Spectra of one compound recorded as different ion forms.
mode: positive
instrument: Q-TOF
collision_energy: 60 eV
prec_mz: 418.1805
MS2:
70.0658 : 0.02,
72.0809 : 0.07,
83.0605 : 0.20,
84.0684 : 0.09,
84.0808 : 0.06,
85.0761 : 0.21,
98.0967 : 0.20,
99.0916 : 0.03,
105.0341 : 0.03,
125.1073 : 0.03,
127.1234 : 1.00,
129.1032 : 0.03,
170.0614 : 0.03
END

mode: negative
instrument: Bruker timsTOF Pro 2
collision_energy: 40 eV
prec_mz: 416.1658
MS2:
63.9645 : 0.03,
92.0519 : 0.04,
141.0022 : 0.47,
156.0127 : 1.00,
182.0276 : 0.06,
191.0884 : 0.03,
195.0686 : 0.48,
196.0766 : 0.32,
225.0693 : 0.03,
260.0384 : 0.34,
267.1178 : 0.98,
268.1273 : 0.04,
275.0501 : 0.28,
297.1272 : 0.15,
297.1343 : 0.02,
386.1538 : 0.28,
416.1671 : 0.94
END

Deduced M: 417.1732 from 418.1805 as [M+H]+; 417.1731 from 416.1658 as [M-H]-.
Q: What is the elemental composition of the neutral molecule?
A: C21H27N3O4S
Q: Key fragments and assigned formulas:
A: from the [M+H]+ precursor, 127.1234 C7H15N2+, 98.0967 C6H12N+, 85.0761 C4H9N2+, 84.0684 C4H8N2+, 83.0605 C4H7N2+
Q: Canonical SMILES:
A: CCC(CO)N1CCN(S(=O)(=O)c2cccc(C(=O)Nc3ccccc3)c2)CC1
